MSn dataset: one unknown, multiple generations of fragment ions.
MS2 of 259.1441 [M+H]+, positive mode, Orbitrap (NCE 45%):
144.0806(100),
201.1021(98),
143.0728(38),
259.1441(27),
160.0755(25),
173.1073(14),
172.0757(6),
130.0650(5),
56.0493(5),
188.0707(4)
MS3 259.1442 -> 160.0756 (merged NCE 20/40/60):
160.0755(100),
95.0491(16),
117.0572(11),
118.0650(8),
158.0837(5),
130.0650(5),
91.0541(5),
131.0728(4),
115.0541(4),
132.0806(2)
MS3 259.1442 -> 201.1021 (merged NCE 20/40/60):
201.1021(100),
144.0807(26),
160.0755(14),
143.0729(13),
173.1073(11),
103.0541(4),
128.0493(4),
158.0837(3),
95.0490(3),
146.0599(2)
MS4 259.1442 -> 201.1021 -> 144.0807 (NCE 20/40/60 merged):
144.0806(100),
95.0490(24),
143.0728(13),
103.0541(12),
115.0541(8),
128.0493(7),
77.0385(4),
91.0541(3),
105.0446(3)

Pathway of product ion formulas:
C15H19N2O2+ -(C3H6O)-> C12H13N2O+ -(C2H3NO)-> C10H10N+
Q: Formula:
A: C15H18N2O2
Q: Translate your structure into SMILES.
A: Cc1cc(C(=O)N(C)C(C)CO)c2ccccc2n1
